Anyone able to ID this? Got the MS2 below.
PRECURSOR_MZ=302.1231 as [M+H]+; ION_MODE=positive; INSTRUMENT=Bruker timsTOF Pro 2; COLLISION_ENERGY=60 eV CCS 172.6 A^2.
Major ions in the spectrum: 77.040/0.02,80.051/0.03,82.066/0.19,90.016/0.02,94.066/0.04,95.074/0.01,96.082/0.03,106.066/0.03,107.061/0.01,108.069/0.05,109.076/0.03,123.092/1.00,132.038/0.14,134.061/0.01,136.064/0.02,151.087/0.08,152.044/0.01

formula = C12H14F3N5O
name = N-[3-(trifluoromethyl)-1H-pyrazol-5-yl]-2-(1,3,5-trimethyl-1H-pyrazol-4-yl)acetamide
smiles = Cn1nc(C)c(CC(=O)Nc2cc(C(F)(F)F)n[nH]2)c1C
